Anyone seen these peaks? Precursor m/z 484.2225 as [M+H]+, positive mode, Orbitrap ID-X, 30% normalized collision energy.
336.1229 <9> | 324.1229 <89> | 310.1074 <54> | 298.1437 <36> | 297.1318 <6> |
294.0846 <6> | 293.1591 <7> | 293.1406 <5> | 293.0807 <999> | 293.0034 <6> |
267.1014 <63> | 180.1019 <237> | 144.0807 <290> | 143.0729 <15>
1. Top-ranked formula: C29H29N3O4
2. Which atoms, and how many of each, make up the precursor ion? C29H30N3O4+
3. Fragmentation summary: 293.0807 C18H13O4+, 180.1019 C10H14NO2+, 144.0807 C10H10N+
4. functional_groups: amide, lactam, methoxy, benzene ring, indole
5. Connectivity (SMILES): COc1ccc(C2C(C(=O)NCCc3c[nH]c4ccccc34)c3ccccc3C(=O)N2C)cc1OC
